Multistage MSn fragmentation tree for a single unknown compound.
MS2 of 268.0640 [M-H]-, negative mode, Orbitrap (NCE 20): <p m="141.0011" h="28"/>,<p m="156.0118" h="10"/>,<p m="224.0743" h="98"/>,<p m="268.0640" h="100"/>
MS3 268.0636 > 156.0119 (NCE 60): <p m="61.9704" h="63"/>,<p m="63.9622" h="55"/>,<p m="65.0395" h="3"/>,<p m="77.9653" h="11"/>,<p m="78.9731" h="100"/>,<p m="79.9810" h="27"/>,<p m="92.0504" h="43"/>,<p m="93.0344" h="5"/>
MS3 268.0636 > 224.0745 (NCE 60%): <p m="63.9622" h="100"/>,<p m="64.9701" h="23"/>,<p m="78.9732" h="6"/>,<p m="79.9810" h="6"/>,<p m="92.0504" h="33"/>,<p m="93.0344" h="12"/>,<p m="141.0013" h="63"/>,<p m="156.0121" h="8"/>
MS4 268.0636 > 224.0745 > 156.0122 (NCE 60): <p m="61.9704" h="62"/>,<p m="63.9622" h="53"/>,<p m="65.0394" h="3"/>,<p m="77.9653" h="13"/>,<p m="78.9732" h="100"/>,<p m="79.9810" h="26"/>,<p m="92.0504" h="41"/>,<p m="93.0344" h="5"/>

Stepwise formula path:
C12H14NO4S- -(C6H8O2)-> C6H6NO2S-
C12H14NO4S- -(CO2)-> C11H14NO2S- -(C5H8)-> C6H6NO2S-
Question: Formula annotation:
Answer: C12H15NO4S
Question: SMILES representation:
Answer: O=C(O)C1CCN(S(=O)(=O)c2ccccc2)CC1
